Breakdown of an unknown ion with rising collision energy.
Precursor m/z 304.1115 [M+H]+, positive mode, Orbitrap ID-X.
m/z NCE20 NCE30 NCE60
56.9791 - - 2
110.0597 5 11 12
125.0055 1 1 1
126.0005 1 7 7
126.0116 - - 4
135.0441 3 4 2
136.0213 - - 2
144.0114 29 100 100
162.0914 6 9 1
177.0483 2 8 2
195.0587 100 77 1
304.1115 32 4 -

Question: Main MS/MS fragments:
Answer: 195.0587 C9H11N2OS+, 110.0597 C6H8NO+
Question: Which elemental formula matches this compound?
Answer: C15H17N3O2S
Question: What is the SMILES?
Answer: Cc1ccc(OC2CCN(C(=O)c3csc(C)n3)C2)nc1
